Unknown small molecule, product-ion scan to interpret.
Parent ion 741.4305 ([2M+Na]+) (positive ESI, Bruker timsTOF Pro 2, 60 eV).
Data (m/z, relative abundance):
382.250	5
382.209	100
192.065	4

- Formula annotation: C20H29N3O3
- Structure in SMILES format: C1CCCCN1c1ccccc1CNC(=O)CN1CCCCC(O)C1=O
